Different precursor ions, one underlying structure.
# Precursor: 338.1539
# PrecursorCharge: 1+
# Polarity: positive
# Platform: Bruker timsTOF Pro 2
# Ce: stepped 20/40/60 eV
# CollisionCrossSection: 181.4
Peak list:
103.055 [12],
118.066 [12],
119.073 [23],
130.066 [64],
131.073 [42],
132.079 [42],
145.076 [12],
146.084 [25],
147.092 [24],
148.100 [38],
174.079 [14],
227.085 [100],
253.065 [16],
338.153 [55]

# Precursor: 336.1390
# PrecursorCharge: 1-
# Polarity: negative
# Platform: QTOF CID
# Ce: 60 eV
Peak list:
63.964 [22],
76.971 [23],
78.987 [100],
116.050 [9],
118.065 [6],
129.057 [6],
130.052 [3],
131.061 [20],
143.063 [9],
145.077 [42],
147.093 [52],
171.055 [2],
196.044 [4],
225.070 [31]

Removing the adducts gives 337.1466 from 338.1539 as [M+H]+; 337.1463 from 336.1390 as [M-H]-.
Formula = C16H23N3O3S
Fragments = from the [M+H]+ precursor, 227.085 C10H15N2O2S+; 148.100 C9H12N2+; 132.079 C9H10N+; 131.073 C9H9N+; 130.066 C9H8N+
Name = N-(cyclobutylmethyl)-5-methanesulfonamido-1,2,3,4-tetrahydroisoquinoline-2-carboxamide
Smiles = CS(=O)(=O)Nc1cccc2c1CCN(C(=O)NCC1CCC1)C2
